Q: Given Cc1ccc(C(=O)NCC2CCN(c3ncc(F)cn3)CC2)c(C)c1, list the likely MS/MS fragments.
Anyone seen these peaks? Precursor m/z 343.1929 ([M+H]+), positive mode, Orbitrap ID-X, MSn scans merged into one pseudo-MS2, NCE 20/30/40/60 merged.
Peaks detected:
picco 343.1925 int. 123 <C19H24FN4O+>
picco 133.0647 int. 999 <C9H9O+>
picco 105.0699 int. 344 <C8H9+>
picco 103.0541 int. 136 <C8H7+>
picco 95.0490 int. 173 <C6H7O+>
picco 79.0541 int. 242 <C6H7+>
picco 77.0385 int. 168 <C6H5+>
picco 51.0229 int. 58 <C4H3+>
